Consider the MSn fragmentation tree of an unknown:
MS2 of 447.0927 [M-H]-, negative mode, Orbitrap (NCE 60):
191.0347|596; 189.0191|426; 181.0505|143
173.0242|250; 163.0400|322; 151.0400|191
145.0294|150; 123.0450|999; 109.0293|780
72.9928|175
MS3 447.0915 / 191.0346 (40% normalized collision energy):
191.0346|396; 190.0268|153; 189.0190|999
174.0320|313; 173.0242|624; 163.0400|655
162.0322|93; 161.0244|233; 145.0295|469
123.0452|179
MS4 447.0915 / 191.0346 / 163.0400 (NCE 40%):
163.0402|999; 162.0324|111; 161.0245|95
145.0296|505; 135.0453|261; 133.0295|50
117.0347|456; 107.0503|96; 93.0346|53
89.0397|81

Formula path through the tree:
C21H19O11-, minus C11H12O7 gives C10H7O4-, minus CO gives C9H7O3-
Assigned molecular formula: C21H20O11. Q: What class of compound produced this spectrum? Cinnamic acids and derivatives / Hydroxycinnamic acids and derivatives. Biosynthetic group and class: Shikimates and Phenylpropanoids > Phenylpropanoids (C6-C3). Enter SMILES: COc1ccc(C=CC(=O)OC(C(=O)O)C(O)(Cc2ccc(O)c(O)c2)C(=O)O)cc1O. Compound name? Cimicifugic acid B.
